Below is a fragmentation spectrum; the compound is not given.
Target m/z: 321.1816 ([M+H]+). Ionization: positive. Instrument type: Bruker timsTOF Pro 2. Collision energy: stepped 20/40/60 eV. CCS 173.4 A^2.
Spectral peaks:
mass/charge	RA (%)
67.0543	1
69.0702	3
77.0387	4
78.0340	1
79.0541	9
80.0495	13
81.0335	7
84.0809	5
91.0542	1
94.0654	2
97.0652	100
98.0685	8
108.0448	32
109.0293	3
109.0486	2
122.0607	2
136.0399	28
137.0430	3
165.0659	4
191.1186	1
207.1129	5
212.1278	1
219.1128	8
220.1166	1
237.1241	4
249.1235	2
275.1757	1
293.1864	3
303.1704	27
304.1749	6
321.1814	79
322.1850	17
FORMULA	C17H24N2O4
SMILES	o1cnc(C2CC2)c1C(=O)N1CC(C)(C)OC2(CCCOC2)C1
NAME	4-(4-cyclopropyl-1,3-oxazole-5-carbonyl)-2,2-dimethyl-1,8-dioxa-4-azaspiro[5.5]undecane
